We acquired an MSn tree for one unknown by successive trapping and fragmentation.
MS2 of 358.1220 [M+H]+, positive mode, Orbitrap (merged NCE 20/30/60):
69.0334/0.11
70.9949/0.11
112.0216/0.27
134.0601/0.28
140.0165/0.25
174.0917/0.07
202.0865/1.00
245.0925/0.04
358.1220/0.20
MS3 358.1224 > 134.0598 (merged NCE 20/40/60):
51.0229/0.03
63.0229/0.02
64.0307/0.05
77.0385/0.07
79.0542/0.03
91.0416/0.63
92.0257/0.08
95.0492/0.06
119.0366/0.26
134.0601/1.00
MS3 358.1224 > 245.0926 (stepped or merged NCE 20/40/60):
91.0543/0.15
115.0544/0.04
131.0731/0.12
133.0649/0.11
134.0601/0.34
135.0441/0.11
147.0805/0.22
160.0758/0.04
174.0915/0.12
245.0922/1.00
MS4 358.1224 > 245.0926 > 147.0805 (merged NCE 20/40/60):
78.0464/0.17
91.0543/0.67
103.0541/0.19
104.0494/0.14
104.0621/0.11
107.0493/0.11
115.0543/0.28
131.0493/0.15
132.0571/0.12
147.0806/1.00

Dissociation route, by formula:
C18H20N3O3S+ -(C10H12N2O2S)-> C8H8NO+
C18H20N3O3S+ -(C5H7NS)-> C13H13N2O3+
{"formula": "C18H19N3O3S", "smiles": "COc1ccc(-c2nc(CCNC(=O)c3sc(C)nc3C)co2)cc1"}
